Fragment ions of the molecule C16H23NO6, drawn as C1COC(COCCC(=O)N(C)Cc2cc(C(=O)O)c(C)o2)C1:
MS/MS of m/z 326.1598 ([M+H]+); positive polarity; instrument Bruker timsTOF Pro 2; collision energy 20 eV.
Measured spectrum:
high (above 30% of base peak): 139.0395 [C7H7O3+], 188.1287 [C9H18NO3+]
mid (5-30%): 85.0655 [C5H9O+], 104.0710 [C4H10NO2+]
low (below 5%): 86.0617 [C4H8NO+], 121.0288 [C7H5O2+], 157.0865 [C8H13O3+]
Ion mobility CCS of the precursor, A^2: 178.0
